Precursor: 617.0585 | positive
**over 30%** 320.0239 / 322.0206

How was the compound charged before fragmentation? [2M+Na]+. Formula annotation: C12H12ClN3O2S. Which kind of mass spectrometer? Bruker timsTOF Pro 2. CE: 20 eV. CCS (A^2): 248.2.
